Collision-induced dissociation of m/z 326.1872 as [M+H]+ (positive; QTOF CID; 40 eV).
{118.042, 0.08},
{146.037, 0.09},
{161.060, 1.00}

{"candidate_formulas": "C11H25ClFN7O (+1.9 ppm), C19H23N3O2 (+2.8 ppm), C18H28ClNO2 (-2.9 ppm); 27 CHNOPSFCl formulas within 10 ppm", "formula": "C19H23N3O2", "name": "4-({1-[(5-methoxy-1-benzofuran-2-yl)methyl]pyrrolidin-3-yl}methyl)-1-methyl-1H-pyrazole", "smiles": "COc1ccc2oc(CN3CCC(Cc4cnn(C)c4)C3)cc2c1"}
